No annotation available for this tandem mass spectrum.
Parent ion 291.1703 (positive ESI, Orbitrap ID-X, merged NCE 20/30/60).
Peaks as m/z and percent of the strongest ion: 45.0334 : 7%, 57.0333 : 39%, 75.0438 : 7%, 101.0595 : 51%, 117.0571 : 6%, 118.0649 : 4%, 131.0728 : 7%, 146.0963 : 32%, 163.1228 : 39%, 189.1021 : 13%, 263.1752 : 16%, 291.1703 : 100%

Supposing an [M+H]+ ion, M works out to 291.1703 - 1.0073 = 290.1630 Da.
How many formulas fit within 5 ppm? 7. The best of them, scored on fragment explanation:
C16H22N2O3 -0.1 ppm, 100%
C10H23N6O2P +3.5 ppm, 70%
C13H23FN2O4 -4.0 ppm, 47%
C16H22N2O3 explains the most fragment signal, so it is taken as the formula (-0.1 ppm, 7 rings plus double bonds).
MS2 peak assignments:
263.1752 C15H23N2O2+, loss of carbon monoxide (CO)
189.1021 C11H13N2O+, loss of C5H10O2
163.1228 C10H15N2+, loss of C6H8O3
146.0963 C10H12N+, loss of C6H11NO3
101.0595 C5H9O2+, loss of C11H14N2O
57.0333 C3H5O+, loss of C13H18N2O2
45.0334 C2H5O+, loss of C14H18N2O2
Structural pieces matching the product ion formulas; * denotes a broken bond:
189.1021 *C(=O)N1CCC(c2ccccn2)CC1
163.1228 *N1CCC(c2ccccn2)CC1
146.0963 *CCC(CC*)c1ccccn1
101.0595 *C1OCCOC1C
The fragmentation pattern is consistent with CC1OCCOC1C(=O)N1CCC(c2ccccn2)CC1, formula C16H22N2O3.
